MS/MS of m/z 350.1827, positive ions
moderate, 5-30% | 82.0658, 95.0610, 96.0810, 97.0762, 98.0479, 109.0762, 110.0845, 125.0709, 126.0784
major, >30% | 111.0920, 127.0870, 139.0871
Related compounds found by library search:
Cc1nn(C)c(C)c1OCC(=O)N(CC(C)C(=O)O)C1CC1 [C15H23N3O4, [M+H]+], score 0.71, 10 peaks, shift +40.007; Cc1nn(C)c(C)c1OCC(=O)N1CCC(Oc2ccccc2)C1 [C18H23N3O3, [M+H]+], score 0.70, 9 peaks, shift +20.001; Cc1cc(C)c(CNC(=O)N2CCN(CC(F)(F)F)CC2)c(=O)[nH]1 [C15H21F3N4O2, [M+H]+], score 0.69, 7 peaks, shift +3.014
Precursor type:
[M+H]+
So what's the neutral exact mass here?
349.1750
Which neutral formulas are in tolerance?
C16H23N5O4 (+1.2 ppm), C19H22F3N3 (-3.3 ppm), C13H24F5N3O2 (-9.9 ppm); 33 CHNOPSFCl formulas within 10 ppm
Top-ranked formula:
C16H23N5O4
Translate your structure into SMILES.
Cc1nn(C)c(C)c1OCC(=O)NC1COCC1Oc1cnn(C)c1
Which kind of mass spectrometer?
Bruker timsTOF Pro 2
Collision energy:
60 eV
Collision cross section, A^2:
174.2
